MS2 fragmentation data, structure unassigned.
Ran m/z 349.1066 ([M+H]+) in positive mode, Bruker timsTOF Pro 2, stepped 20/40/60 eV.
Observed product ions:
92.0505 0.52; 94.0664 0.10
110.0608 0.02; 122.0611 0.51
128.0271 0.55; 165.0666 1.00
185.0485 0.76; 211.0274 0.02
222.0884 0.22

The [M+H]+ assignment implies a neutral mass of 349.1066 - 1.0073 = 348.0993 Da.
Formula: C16H17ClN4O3, +1.2 ppm, RDBE 10 (one of 106 candidates at 10 ppm).
Breaking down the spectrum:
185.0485 C8H10ClN2O+, loss of C8H8N2O2
165.0666 C8H9N2O2+, loss of C8H9ClN2O
128.0271 C6H7ClN+, loss of C10H11N3O3
122.0611 C7H8NO+, loss of C9H10ClN3O2
94.0664 C6H8N+, loss of C10H10ClN3O3
92.0505 C6H6N+, loss of C10H12ClN3O3
Fragmentation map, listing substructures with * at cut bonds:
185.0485 *NCC(=O)Nc1ccc(Cl)cc1
165.0666 *C(=O)NCc1cccnc1OC
128.0271 *Nc1ccc(Cl)cc1
122.0611 *Cc1cccnc1OC
The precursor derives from N-(4-chlorophenyl)-2-({[(2-methoxypyridin-3-yl)methyl]carbamoyl}amino)acetamide (C16H17ClN4O3), SMILES C(=O)(NCC(=O)Nc1ccc(Cl)cc1)NCc1cccnc1OC.
